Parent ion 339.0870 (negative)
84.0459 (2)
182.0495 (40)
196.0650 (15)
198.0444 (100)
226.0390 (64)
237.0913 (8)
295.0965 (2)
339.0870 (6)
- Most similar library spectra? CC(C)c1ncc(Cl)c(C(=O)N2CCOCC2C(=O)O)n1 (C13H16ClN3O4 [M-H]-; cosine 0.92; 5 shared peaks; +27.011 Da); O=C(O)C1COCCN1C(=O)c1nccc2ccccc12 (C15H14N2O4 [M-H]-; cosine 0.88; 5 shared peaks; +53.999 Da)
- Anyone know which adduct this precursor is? [M-H]-
- Candidate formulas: C14H17ClN4O4 (+1.3 ppm), C11H21Cl2F3N2O2 (+3.1 ppm), C15H20N2O3S2 (+8.1 ppm), C11H16F3N4O3P (+9.0 ppm); 91 CHNOPSFCl formulas within 10 ppm
- Molecular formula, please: C14H17ClN4O4
- Report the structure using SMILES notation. O=C(O)C1COCCN1C(=O)c1nc(N2CCCC2)ncc1Cl
- Which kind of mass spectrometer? Bruker timsTOF Pro 2
- CE: 20 eV
- CCS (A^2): 177.1
